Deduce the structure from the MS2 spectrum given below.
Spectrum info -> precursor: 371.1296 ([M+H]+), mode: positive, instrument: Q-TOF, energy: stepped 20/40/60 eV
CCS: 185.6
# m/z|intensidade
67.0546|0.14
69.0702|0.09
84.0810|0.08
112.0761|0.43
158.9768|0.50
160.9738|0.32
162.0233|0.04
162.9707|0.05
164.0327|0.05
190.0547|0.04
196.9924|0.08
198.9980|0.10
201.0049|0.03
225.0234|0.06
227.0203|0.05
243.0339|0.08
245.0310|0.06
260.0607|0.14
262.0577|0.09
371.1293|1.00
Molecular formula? C18H24Cl2N2O2
Translate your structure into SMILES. NC1CCC(C(=O)NCC2(c3ccc(Cl)cc3Cl)CCOCC2)C1
